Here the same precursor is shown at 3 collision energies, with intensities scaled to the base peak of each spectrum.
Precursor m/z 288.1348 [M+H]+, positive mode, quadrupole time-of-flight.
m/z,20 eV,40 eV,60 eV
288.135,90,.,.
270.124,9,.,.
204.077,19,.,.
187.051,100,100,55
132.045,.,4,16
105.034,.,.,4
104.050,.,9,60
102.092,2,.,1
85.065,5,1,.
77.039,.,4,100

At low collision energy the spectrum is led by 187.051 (C10H7N2O2+); at high energy, 77.039 (C6H5+) takes over.
{"fragments": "204.077 C10H10N3O2+, 187.051 C10H7N2O2+, 77.039 C6H5+", "formula": "C15H17N3O3", "smiles": "O=C(NCC1CCCO1)c1nn(-c2ccccc2)cc1O"}
